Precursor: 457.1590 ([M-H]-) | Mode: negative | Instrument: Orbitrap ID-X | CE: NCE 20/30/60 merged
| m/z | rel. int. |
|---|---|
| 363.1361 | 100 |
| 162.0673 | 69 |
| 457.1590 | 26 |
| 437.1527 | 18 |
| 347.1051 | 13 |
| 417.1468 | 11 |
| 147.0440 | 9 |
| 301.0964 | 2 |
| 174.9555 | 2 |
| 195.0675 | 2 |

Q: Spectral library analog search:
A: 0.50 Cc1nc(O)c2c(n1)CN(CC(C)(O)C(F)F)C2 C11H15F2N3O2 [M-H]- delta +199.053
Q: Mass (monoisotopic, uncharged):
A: 458.1678
Q: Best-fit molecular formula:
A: C22H21F3N6O2
Q: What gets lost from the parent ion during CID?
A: FH (hydrogen fluoride) to 437.1527
Q: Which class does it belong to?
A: Benzenoids > Benzene and substituted derivatives > Anilides
Q: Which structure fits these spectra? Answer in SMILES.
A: C=CC(=O)Nc1cc(C)ccc1Nc1nc(Nc2cc(OC)ncc2C)ncc1C(F)(F)F
